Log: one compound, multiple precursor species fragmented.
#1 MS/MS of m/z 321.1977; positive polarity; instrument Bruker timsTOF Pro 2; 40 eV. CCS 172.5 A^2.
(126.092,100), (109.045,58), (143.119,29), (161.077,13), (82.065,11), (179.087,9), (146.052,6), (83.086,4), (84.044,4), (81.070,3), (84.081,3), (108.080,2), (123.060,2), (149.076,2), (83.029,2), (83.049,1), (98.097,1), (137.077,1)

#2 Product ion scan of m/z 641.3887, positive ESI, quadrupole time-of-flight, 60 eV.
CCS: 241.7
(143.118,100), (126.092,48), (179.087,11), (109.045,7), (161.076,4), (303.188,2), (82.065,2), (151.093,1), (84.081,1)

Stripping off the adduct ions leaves 320.1904 from 321.1977 as [M+H]+; 320.1907 from 641.3887 as [2M+H]+.
formula: C18H25FN2O2
fragments: from the [2M+H]+ precursor, 161.076 C11H10F+, 143.118 C7H15N2O+, 126.092 C7H12NO+, 109.045 C7H6F+
smiles: CC(CC(=O)NCC1CC(=O)NC(C)C1)Cc1cccc(F)c1
